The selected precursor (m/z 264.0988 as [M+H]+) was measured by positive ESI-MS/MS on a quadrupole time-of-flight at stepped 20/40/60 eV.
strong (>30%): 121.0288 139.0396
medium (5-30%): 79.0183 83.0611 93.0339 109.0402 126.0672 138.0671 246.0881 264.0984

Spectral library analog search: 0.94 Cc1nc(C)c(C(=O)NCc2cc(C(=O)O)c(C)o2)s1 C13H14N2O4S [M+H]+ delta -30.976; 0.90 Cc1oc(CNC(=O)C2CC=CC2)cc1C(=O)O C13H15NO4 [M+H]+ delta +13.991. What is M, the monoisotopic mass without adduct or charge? 263.0906. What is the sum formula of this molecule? C12H13N3O4. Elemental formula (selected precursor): C12H14N3O4+. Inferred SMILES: Cc1oc(CNC(=O)c2ccnn2C)cc1C(=O)O. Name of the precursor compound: 2-methyl-5-{[(1-methyl-1H-pyrazol-5-yl)formamido]methyl}furan-3-carboxylic acid.
